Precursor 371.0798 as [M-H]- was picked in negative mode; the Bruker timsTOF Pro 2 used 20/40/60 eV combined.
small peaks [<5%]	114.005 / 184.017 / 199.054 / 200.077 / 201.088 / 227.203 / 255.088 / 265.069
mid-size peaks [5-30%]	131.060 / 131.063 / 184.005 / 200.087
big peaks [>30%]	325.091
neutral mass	372.0868
formula	C15H15F3N4O2S
fragments	325.091 C14H12F3N4O2-, 184.005 C5H5F3NOS-, 131.060 C8H7N2-
groups	amide; thioether; pyridine; imidazole; trifluoromethyl
smiles	Cc1ccn2cc(C(=O)N3CSCC3C(=O)NCC(F)(F)F)nc2c1
name	3-{7-methylimidazo[1,2-a]pyridine-2-carbonyl}-N-(2,2,2-trifluoroethyl)-1,3-thiazolidine-4-carboxamide
